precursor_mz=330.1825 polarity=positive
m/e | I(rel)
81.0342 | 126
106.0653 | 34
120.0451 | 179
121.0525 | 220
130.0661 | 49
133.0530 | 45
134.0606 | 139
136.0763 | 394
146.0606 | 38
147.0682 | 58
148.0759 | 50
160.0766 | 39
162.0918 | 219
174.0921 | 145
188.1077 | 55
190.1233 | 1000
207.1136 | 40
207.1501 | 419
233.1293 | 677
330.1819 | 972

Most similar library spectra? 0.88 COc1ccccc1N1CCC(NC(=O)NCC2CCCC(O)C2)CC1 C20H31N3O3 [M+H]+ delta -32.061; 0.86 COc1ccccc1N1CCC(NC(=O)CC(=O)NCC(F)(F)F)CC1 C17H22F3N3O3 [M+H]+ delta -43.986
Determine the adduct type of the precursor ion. [M+H]+
What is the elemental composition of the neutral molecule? C18H23N3O3
Identify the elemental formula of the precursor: C18H24N3O3+
Present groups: methoxy; aniline nitrogen; urea; benzene ring; piperidine; furan
Which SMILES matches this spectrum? COc1ccccc1N1CCC(NC(=O)NCc2ccco2)CC1
Annotated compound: 3-[(furan-2-yl)methyl]-1-[1-(2-methoxyphenyl)piperidin-4-yl]urea
MS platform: Bruker timsTOF Pro 2
Energy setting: 20/40/60 eV combined
Collision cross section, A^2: 178.1
